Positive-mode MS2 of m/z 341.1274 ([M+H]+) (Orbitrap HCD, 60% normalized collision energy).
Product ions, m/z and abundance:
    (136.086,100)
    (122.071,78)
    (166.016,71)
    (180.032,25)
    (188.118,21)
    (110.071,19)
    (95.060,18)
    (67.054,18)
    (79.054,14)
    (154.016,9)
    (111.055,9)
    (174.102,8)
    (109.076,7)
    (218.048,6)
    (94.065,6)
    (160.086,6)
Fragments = 188.118 C11H14N3+, 180.032 C8H7ClN3+, 166.016 C7H5ClN3+, 136.086 C7H10N3+, 122.071 C6H8N3+, 110.071 C5H8N3+, 95.060 C5H7N2+, 67.054 C5H7+
Formula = C17H17ClN6
Rdbe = 12
Smiles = c1nc(N2CC3CN(c4nccc(C)n4)CC3C2)c(Cl)cc1C#N
